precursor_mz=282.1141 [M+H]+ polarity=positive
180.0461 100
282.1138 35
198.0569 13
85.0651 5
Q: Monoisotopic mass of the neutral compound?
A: 281.1063
Q: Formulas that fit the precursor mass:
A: C14H16FNO4 (+1.7 ppm), C10H15N7OS (+3.4 ppm), C7H13F2N7O3 (+7.2 ppm); 25 CHNOPSFCl formulas within 10 ppm
Q: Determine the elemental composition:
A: C14H16FNO4
Q: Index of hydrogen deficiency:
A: 7
Q: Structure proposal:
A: CC(=O)Nc1cc(C(=O)OCC2(C)COC2)ccc1F
Q: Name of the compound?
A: (3-methyloxetan-3-yl)methyl 3-acetamido-4-fluorobenzoate
Q: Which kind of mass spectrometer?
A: Bruker timsTOF Pro 2
Q: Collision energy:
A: 20 eV
Q: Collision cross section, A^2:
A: 163.3
